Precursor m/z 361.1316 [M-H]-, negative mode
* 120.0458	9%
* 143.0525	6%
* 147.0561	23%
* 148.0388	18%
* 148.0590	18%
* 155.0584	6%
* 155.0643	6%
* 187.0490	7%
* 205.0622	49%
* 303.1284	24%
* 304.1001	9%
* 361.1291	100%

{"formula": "C20H18N4O3", "fragments": "205.0622 C10H9N2O3-; 148.0388 C8H6NO2-; 120.0458 C7H6NO-", "name": "N-{[3-(carbamoylmethoxy)phenyl]methyl}-6-phenylpyridazine-4-carboxamide", "smiles": "c1(-c2ccccc2)cc(C(=O)NCc2cccc(OCC(N)=O)c2)cnn1", "instrument": "Bruker timsTOF Pro 2", "collision_energy": "stepped 20/40/60 eV", "ccs": "196.1"}
